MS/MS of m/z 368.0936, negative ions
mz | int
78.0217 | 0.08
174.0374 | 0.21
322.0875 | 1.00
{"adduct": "[M+HCOO]-", "candidate_formulas": "C15H13N7S (+0.3 ppm), C12H11F2N7O2 (+3.6 ppm), C14H17F4NOS (-4.0 ppm); 31 CHNOPSFCl formulas within 5 ppm", "formula": "C15H13N7S", "fragments": "322.0875 C15H12N7S-", "groups": "benzene ring; thiazole", "smiles": "c1ccc(-c2csc(CCNc3ccc4nnnn4n3)n2)cc1", "instrument": "Orbitrap ID-X", "collision_energy": "stepped or merged NCE 15/20/60"}
